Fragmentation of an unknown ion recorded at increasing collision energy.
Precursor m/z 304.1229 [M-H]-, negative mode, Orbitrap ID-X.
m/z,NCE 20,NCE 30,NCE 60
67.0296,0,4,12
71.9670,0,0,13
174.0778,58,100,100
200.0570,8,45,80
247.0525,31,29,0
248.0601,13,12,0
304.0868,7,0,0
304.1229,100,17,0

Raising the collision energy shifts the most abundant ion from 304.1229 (C14H18N5OS-) to 174.0778 (C8H8N5-).
Elemental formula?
C14H19N5OS
What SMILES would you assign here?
Cc1cccc(-c2nc(NC(=O)CSC(C)(C)C)n[nH]2)n1
